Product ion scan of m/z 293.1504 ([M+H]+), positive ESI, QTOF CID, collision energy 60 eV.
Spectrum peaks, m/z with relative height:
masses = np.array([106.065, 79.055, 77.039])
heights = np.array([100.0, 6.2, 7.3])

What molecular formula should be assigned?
C15H20N2O4
Which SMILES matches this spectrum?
COC(=O)C(C)(C)NC(=O)Cc1ccc(NC(C)=O)cc1
